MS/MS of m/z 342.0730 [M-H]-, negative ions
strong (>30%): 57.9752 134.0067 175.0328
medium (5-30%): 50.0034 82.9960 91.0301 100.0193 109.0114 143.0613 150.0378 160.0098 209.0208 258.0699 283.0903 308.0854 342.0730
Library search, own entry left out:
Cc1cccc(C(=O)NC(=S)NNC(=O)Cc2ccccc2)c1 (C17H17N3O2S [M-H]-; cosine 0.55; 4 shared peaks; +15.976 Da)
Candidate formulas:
C11H20Cl2FN5S (+0.7 ppm), C17H17N3OS2 (-3.0 ppm), C8H16F2N7O2PS (+3.2 ppm); 44 CHNOPSFCl formulas within 5 ppm
What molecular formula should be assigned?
C17H17N3OS2
Major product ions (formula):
258.0699 C13H12N3OS-; 209.0208 C9H9N2S2-; 175.0328 C9H7N2S-; 82.9960 C4H3S-; 57.9752 CNS-
Suggested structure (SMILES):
CC1=C(C(=O)Nc2ccccc2C)C(c2cccs2)NC(=S)N1
Instrument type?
Orbitrap ID-X, MSn scans merged into one pseudo-MS2
Collision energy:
merged NCE 20/30/40/60
